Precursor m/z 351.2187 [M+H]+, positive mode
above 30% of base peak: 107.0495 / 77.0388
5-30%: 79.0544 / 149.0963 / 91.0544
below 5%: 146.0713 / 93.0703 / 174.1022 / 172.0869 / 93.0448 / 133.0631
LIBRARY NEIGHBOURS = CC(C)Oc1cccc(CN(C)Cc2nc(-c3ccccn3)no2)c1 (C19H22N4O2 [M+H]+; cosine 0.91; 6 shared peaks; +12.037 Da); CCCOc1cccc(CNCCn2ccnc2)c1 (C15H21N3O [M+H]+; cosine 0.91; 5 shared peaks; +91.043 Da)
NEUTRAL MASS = 350.2107
FORMULA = C21H26N4O
PRECURSOR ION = C21H27N4O+
FRAGMENTS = 149.0963 C10H13O+, 146.0713 C8H8N3+, 107.0495 C7H7O+, 91.0544 C7H7+, 79.0544 C6H7+, 77.0388 C6H5+
DIAGNOSTIC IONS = 91.0544 = benzyl/tropylium; 77.0388 = phenyl
GROUPS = tertiary amine, benzene ring, pyridine, piperidine
SMILES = C1C(c2nnc3ccccn23)CCCN1Cc1cccc(OCCC)c1
INSTRUMENT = Bruker timsTOF Pro 2
COLLISION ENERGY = 60 eV
CCS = 190.2
